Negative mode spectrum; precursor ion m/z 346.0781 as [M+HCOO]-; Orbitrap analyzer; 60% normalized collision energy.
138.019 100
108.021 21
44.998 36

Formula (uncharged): C12H15NO8. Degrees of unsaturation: 6. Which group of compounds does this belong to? Organic oxygen compounds > Organooxygen compounds > Carbohydrates and carbohydrate conjugates. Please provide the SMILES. O=[N+]([O-])c1ccc(OC2OC(CO)C(O)C(O)C2O)cc1. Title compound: p-Nitrophenyl-alpha-galactopyranoside.
